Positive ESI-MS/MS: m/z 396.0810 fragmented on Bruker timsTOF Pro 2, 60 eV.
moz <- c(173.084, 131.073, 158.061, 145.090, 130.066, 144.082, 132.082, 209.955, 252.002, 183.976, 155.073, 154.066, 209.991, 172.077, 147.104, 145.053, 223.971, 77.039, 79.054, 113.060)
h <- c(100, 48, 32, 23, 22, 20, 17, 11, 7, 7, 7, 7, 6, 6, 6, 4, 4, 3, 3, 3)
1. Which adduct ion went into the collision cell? [M+H]+
2. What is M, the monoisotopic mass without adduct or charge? 395.0732
3. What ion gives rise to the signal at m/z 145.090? C10H11N+
4. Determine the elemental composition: C18H22BrNO4
5. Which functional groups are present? carboxylic acid; amide; benzene ring; aryl bromide
6. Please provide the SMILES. CC1(C)CN(C(=O)C2(CC(=O)O)CCOCC2)c2cc(Br)ccc21
